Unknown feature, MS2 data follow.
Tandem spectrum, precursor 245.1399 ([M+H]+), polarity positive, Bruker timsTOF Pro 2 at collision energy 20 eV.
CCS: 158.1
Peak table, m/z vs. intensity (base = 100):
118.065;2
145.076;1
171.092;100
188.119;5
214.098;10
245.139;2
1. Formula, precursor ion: C13H17N4O+
2. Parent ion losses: CH5N (methylamine) to 214.098
3. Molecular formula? C13H16N4O
4. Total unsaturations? 8
5. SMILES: CNC(=O)NC(C)c1nc(-c2ccccc2)c[nH]1
